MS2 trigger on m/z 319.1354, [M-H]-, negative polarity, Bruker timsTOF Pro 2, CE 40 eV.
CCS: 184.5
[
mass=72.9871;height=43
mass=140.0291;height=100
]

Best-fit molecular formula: C14H20N6OS. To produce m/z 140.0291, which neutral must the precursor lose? C9H13N3O. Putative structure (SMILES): CCC(NC(=O)Nc1nnc(C2CC2)s1)c1cnn(CC)c1.
